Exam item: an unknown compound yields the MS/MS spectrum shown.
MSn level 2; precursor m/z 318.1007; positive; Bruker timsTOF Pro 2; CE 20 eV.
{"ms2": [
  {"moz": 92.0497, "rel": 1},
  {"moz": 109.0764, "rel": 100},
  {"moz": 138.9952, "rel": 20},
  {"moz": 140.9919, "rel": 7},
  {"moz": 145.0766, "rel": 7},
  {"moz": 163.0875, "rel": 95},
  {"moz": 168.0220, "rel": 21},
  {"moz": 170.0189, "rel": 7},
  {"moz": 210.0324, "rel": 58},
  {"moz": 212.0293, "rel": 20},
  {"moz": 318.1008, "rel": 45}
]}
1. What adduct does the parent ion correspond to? [M+H]+
2. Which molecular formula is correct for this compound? C16H16ClN3O2
3. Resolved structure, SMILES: Cc1ccc(NC(=O)CCNC(=O)c2ccccc2Cl)nc1
